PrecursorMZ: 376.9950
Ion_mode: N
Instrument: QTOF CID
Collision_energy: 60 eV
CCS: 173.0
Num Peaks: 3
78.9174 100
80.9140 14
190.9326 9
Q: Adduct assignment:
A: [M+HCOO]-
Q: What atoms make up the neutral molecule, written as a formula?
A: C12H11BrF2N2O2
Q: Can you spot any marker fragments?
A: 78.9174 = bromide
Q: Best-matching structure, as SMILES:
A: Fc1cc(Br)c(F)c(C(=O)N2CC(C)(C(N)=O)C2)c1
Q: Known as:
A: 1-(3-bromo-2,5-difluorobenzoyl)-3-methylazetidine-3-carboxamide
